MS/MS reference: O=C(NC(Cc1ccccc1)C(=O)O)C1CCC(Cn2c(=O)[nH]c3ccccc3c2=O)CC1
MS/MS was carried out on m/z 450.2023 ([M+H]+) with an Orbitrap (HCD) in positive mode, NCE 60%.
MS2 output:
163.050 999
146.024 275
139.998 28
120.081 378
103.054 20
95.085 94
